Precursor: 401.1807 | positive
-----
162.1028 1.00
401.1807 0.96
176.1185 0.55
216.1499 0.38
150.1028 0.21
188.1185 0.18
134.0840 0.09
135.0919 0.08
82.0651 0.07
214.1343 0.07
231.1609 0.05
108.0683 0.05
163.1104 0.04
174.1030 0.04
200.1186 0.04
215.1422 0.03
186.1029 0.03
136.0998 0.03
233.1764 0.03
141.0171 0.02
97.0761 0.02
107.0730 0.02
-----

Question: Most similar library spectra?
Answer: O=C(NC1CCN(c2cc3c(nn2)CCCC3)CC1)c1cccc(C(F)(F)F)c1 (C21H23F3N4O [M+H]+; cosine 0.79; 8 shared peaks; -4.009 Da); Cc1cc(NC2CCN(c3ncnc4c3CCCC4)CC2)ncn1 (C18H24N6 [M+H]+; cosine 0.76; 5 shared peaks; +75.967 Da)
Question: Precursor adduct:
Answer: [M+H]+
Question: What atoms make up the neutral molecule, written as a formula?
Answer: C21H25FN4OS
Question: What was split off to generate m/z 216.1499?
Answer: C8H8FNOS
Question: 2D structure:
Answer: n1nc2c(cc1N1CCC(NC(=O)CSc3ccc(F)cc3)CC1)CCCC2
Question: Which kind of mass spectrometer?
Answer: Orbitrap ID-X
Question: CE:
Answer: merged NCE 20/60
